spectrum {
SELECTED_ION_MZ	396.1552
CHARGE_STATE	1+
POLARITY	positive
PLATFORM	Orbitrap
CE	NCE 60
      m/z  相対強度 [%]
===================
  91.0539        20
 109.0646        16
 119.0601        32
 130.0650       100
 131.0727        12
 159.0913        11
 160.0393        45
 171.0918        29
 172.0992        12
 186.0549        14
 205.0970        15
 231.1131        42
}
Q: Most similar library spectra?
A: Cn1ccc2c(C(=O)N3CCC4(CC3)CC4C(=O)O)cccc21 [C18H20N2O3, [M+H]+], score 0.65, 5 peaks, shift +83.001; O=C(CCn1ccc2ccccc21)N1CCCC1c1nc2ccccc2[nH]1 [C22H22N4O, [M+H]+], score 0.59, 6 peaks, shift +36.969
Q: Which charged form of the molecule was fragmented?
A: [M+H]+
Q: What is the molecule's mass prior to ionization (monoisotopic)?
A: 395.1481
Q: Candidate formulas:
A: C21H21N3O5 (-0.5 ppm), C14H27ClN5O4P (-2.5 ppm), C16H21F4N3O4 (+2.8 ppm), C21H24ClF2NO2 (+3.9 ppm); 59 CHNOPSFCl formulas within 5 ppm
Q: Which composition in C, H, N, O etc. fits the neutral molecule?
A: C21H21N3O5
Q: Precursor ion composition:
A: C21H22N3O5+
Q: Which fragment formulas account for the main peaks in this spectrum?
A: 231.1131 C13H15N2O2+; 160.0393 C9H6NO2+; 130.0650 C9H8N+
Q: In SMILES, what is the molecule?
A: O=C1c2ccccc2C(=O)N1CC(O)CNc1ccc(N2CCOCC2=O)cc1
